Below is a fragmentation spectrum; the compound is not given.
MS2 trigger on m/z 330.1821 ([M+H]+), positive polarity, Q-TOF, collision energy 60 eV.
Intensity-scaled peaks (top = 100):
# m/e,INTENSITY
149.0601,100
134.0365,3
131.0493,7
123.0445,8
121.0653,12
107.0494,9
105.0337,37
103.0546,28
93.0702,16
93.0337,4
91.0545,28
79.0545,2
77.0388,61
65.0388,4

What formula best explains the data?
C18H23N3O3
Compound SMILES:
Cc1nnc(CC2CCC(NCc3cccc4c3OCCO4)C2)o1
